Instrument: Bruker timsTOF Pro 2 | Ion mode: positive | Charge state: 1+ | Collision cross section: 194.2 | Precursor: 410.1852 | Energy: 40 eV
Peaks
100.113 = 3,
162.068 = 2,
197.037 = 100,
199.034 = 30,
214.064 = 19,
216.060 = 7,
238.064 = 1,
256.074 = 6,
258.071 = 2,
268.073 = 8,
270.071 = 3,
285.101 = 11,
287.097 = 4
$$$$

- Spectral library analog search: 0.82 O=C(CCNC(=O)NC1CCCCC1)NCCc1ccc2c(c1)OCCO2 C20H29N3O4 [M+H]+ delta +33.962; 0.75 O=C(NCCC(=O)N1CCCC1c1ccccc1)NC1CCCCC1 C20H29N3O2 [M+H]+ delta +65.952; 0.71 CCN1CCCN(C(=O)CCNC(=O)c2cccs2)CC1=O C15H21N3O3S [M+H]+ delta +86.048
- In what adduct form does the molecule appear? [M+H]+
- Formula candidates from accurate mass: C20H28ClN3O4 (+2.7 ppm), C14H29ClN7O3P (+5.2 ppm), C18H27F4N3OS (-7.8 ppm), C11H27F3N7O4P (-8.6 ppm), C11H29F2N7O3S2 (+9.3 ppm); 106 CHNOPSFCl formulas within 10 ppm
- Based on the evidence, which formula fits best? C20H28ClN3O4
- Label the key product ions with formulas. 285.101 C13H18ClN2O3+, 268.073 C13H15ClNO3+, 256.074 C12H15ClNO3+, 214.064 C10H13ClNO2+, 197.037 C10H10ClO2+
- RDB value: 8
- Suggested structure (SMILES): O=C(CCNC(=O)NC1CCCCC1)NCCc1cc(Cl)c2c(c1)OCCO2
- Name: N-[2-(8-chloro-2,3-dihydro-1,4-benzodioxin-6-yl)ethyl]-3-[(cyclohexylcarbamoyl)amino]propanamide
